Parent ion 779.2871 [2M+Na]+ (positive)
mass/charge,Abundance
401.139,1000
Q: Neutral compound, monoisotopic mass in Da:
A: 378.1492
Q: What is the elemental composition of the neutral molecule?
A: C21H19FN4O2
Q: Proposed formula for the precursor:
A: C42H38F2N8NaO4+
Q: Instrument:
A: Bruker timsTOF Pro 2
Q: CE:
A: 40 eV
Q: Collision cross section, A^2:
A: 276.9
